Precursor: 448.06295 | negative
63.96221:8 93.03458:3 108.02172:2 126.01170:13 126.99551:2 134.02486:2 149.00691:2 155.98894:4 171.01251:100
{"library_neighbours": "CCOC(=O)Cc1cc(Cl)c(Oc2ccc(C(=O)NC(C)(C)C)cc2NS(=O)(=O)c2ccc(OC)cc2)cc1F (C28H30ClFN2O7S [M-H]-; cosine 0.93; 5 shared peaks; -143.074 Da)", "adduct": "[M-H]-", "formula": "C21H20ClNO6S", "rdbe": "12", "smiles": "COc1ccc(S(=O)(=O)C(CNC(=O)COc2ccc(Cl)cc2)c2ccco2)cc1", "instrument": "Orbitrap ID-X", "collision_energy": "NCE 60"}
